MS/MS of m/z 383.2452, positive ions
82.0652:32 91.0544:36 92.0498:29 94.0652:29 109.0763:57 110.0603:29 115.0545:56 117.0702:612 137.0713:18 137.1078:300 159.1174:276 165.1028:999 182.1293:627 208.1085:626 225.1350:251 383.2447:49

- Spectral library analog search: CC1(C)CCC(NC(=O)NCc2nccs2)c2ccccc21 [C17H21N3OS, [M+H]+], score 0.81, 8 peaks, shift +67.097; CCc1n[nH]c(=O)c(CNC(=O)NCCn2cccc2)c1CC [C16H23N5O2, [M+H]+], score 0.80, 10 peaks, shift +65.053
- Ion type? [M+H]+
- Exact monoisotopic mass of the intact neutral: 382.2369
- Candidate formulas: C21H35ClN2O2 (-2.0 ppm), C22H30N4O2 (+2.7 ppm), C19H36F2O3S (+6.8 ppm); 42 CHNOPSFCl formulas within 10 ppm
- Neutral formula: C22H30N4O2
- Determine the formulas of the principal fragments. 208.1085 C10H14N3O2+; 182.1293 C9H16N3O+; 165.1028 C9H13N2O+; 137.1078 C8H13N2+; 117.0702 C9H9+
- Translate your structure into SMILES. CCc1n[nH]c(=O)c(CNC(=O)NC2c3ccccc3CCCC2C)c1CC
- Instrument: Bruker timsTOF Pro 2
- Energy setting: stepped 20/40/60 eV
- Collision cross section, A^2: 192.8
